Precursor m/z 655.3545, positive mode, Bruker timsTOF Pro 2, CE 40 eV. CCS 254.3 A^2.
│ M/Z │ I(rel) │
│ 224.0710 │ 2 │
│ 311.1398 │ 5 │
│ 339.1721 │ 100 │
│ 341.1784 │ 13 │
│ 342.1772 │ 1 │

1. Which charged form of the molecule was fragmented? [2M+Na]+
2. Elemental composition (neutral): C15H28N2O3S
3. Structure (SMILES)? CCS(=O)C1CCCCC1NC(=O)N1CCCC(CO)C1
4. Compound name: N-[2-(ethanesulfinyl)cyclohexyl]-3-(hydroxymethyl)piperidine-1-carboxamide
